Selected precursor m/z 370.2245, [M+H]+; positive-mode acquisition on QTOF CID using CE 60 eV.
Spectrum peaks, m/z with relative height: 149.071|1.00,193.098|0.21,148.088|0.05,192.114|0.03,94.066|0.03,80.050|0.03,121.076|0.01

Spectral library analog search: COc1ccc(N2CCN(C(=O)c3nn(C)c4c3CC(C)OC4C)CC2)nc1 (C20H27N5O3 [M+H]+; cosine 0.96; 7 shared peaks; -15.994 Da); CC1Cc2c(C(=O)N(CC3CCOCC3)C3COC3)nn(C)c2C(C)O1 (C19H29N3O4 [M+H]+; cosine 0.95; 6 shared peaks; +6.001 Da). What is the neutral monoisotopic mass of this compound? 369.2165. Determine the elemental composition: C20H27N5O2. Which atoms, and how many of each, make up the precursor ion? C20H28N5O2+. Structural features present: amide, pyridine, piperazine, pyrazole. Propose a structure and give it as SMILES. Cc1ccnc(N2CCN(C(=O)c3nn(C)c4c3CC(C)OC4C)CC2)c1.
